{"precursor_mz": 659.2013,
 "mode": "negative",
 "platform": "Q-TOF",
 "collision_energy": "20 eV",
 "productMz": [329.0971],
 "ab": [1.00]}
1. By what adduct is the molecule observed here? [2M-H]-
2. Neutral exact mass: 330.1038
3. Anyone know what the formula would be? C17H18N2O3S
